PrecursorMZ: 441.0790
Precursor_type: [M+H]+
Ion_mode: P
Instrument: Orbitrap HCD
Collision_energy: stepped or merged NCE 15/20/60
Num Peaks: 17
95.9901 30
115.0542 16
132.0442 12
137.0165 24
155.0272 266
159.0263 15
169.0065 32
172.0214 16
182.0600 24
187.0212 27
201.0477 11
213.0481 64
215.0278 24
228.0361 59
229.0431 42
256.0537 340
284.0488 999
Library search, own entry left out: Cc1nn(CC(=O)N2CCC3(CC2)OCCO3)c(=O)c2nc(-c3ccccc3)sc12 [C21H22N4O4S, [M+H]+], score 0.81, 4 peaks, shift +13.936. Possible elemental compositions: C20H14F5N2O2P (+1.0 ppm), C21H17ClN4O3S (+1.7 ppm), C26H13FO6 (+4.8 ppm); 173 CHNOPSFCl formulas within 5 ppm. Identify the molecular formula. C21H17ClN4O3S. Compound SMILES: c1cc(OC)c(NC(=O)Cn2nc(-c3ccccc3)c3sc(C)nc3c2=O)cc1Cl.
